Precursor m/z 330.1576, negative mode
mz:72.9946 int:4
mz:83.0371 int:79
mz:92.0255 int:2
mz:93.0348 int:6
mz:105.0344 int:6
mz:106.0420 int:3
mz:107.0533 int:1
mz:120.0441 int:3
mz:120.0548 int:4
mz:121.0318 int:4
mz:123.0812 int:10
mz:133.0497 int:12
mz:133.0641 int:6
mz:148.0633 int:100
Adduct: [M-H]-
Neutral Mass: 331.1644
Formula: C16H21N5O3
Precursor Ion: C16H20N5O3-
Fragments: 148.0633 C6H6N5-; 123.0812 C8H11O-; 93.0348 C6H5O-
Groups: carboxylic acid, piperidine, pyrimidine
Smiles: Cc1cc(N2CCC(C3CCC(C(=O)O)O3)CC2)n2ncnc2n1
Instrument: Bruker timsTOF Pro 2
Collision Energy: 60 eV
Ccs: 181.8
